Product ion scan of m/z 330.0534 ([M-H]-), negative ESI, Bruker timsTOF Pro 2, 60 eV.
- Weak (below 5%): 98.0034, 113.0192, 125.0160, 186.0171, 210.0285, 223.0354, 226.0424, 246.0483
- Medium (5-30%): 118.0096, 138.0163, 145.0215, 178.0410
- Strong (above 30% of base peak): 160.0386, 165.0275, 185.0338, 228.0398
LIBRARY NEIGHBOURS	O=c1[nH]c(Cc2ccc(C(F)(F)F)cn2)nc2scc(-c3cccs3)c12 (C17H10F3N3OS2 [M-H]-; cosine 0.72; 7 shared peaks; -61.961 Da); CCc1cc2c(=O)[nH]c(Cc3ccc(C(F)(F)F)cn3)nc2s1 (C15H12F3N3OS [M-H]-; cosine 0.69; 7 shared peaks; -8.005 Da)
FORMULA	C13H12F3N3O2S
PRECURSOR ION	C13H11F3N3O2S-
GROUPS	amide; alcohol; pyridine; thiazole; trifluoromethyl
SMILES	Cc1ncc(C(F)(F)F)cc1C(=O)Nc1nc(CCO)cs1
